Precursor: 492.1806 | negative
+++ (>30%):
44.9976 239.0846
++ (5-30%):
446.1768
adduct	[M+HCOO]-
formula	C22H29N3O5S
neutral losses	CH2O2 (formic acid from the adduct) to 446.1768
smiles	COc1cccc(OC)c1C(=O)NCCS(=O)(=O)N1CCN(Cc2ccccc2)CC1
instrument	Orbitrap ID-X
collision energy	NCE 20
